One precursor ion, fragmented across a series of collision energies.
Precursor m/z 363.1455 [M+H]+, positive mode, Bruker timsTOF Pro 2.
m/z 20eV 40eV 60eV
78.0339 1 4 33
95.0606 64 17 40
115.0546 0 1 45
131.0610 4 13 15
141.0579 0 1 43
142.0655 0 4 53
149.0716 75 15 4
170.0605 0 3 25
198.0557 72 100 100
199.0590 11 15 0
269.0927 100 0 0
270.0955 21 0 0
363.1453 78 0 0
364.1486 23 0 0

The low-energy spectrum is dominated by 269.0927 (C15H13N2O3+), the high-energy spectrum by 198.0557 (C12H8NO2+).
Q: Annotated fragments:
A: 269.0927 C15H13N2O3+; 198.0557 C12H8NO2+; 170.0605 C11H8NO+; 149.0716 C8H9N2O+; 142.0655 C10H8N+; 141.0579 C10H7N+; 131.0610 C8H7N2+; 95.0606 C5H7N2+
Q: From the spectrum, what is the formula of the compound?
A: C20H18N4O3
Q: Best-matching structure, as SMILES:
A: O=C(CCNC(=O)c1ccc(Oc2cccnc2)cc1)Nc1ccccn1
